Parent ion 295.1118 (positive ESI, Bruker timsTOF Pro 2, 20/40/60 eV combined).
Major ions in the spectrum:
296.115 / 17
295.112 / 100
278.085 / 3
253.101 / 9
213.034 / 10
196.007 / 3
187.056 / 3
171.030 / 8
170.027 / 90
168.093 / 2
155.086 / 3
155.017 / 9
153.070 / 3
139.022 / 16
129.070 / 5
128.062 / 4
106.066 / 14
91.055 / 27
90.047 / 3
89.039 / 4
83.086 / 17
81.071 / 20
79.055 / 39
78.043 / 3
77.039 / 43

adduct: [M+H]+
formula: C14H18N2O3S
smiles: NS(=O)(=O)c1cccc(CNC(=O)CC2C=CCC2)c1
name: 2-(cyclopent-2-en-1-yl)-N-[(3-sulfamoylphenyl)methyl]acetamide
